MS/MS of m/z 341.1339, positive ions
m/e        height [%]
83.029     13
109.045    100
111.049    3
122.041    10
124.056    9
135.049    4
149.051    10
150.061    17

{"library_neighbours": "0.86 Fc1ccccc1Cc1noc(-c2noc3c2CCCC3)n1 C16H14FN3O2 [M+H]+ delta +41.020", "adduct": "[M+H]+", "formula": "C16H21FN2O3S", "fragments": "149.051 C8H6FN2+; 135.049 C5H11O2S+; 109.045 C7H6F+", "diagnostic_ions": "109.045 = fluorobenzyl", "smiles": "CC(C)CCS(=O)(=O)C(C)c1nc(Cc2ccc(F)cc2)no1", "instrument": "Bruker timsTOF Pro 2", "collision_energy": "60 eV", "ccs": "179.5"}
